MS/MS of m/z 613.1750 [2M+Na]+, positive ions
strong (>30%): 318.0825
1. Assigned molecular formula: C14H12F3N3O
2. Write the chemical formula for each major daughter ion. 318.0825 C14H12F3N3NaO+
3. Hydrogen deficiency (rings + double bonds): 9
4. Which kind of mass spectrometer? Bruker timsTOF Pro 2
5. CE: 20/40/60 eV combined
6. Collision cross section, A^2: 217.6
